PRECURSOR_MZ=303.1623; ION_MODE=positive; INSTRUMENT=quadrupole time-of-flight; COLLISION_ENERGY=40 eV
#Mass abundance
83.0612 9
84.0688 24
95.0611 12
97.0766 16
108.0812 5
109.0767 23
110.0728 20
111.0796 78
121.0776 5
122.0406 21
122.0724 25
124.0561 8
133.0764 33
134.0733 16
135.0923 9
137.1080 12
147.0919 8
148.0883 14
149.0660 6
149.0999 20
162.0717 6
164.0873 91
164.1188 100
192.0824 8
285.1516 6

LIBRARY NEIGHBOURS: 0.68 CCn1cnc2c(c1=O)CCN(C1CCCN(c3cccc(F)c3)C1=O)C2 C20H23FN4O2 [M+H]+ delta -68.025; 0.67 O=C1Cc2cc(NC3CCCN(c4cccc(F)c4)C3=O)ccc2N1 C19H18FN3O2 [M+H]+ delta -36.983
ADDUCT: [M+H]+
CANDIDATE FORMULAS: C15H26O4S (-0.5 ppm), C16H19FN4O (+2.4 ppm), C14H24FN2O2P (-3.0 ppm), C15H24ClFN2O (-3.6 ppm), C17H28Cl2 (-5.9 ppm); 23 CHNOPSFCl formulas within 10 ppm
FORMULA: C16H19FN4O
SMILES: c1ccc(F)c(N2CCCC(Nc3cnn(C)c3C)C2=O)c1
